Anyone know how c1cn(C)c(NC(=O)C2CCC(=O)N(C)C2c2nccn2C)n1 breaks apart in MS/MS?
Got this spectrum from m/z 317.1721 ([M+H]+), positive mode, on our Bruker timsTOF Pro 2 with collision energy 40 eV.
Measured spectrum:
83.0609:33[C4H7N2+] 98.0719:39[C4H8N3+] 121.0765:80[C7H9N2+] 124.0511:999[C5H6N3O+] 124.0876:39[C6H10N3+] 133.0764:43[C8H9N2+] 135.0919:101[C8H11N2+] 138.0551:89[C7H8NO2+] 161.0713:57[C9H9N2O+] 163.0869:248[C9H11N2O+] 189.0663:107[C10H9N2O2+]
